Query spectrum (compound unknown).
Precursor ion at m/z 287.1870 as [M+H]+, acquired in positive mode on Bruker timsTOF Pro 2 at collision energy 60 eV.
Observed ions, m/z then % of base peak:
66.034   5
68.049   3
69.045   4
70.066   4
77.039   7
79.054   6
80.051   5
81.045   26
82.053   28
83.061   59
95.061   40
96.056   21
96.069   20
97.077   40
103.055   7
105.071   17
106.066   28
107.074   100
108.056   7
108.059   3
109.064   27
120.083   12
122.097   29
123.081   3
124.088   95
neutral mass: 286.1794
precursor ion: C16H23N4O+
fragments: 124.088 C6H10N3+; 122.097 C8H12N+; 107.074 C7H9N+; 106.066 C7H8N+; 95.061 C5H7N2+; 83.061 C4H7N2+; 82.053 C4H6N2+; 81.045 C4H5N2+
diagnostic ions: 77.039 = phenyl
formula: C16H22N4O
rdbe: 8
groups: amide, aniline nitrogen, benzene ring, pyrazole
smiles: Cc1ccc(NC(=O)CC(C)Nc2cnn(C)c2)c(C)c1
